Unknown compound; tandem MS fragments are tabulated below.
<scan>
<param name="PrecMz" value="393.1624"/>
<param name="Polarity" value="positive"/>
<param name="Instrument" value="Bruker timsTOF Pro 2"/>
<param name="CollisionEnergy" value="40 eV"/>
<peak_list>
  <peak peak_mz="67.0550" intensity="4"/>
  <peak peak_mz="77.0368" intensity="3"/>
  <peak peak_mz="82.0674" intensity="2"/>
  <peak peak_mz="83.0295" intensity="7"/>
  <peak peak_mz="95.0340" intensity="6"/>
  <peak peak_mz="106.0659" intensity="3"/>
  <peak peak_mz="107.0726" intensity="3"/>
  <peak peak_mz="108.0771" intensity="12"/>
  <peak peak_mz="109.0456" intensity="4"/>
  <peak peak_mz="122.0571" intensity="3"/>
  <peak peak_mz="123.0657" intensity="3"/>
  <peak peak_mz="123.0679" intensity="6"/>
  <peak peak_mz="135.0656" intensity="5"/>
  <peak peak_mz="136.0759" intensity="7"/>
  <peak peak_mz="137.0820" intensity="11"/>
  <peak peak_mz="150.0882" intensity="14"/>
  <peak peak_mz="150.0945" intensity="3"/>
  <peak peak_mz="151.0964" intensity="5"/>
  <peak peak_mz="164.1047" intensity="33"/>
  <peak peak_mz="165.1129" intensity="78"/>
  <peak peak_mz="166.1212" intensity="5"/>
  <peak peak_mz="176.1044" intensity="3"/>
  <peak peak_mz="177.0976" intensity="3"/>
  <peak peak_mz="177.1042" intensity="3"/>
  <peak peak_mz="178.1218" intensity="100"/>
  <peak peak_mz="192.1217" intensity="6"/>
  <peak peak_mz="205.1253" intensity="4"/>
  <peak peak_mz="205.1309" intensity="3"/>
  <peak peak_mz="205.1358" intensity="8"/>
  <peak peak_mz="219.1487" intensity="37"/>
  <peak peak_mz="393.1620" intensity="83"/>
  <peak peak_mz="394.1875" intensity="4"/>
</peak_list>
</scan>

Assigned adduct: [M+Na]+. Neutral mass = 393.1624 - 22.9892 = 370.1732 Da.
Elemental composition C18H27FN2O3S (+1.5 ppm, RDBE 6), picked from 73 formulas within 10 ppm.
Main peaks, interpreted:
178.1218 C11H16NO+, loss of C7H11FNNaO2S
164.1047 C8H15NNaO+, loss of C10H12FNO2S
150.0882 C7H13NNaO+, loss of C11H14FNO2S
136.0759 C8H10NO+, loss of C10H17FNNaO2S
108.0771 C5H11NNa+, loss of C13H16FNO3S
In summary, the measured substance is CC(C)C(C)NC(=O)C1CCN(S(=O)(=O)Cc2ccc(F)cc2)CC1, of composition C18H27FN2O3S.
